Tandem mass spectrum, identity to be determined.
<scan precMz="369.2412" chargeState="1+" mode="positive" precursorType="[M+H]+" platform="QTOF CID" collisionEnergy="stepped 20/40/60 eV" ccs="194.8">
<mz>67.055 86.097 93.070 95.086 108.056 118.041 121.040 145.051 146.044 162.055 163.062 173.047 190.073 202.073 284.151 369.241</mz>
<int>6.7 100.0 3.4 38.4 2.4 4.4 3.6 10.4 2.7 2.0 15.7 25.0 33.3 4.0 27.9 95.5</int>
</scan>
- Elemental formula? C20H28N6O
- Can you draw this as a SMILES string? O=C(NCC1(N2CCCCC2)CCCCC1)c1ccnc(-n2cncn2)c1
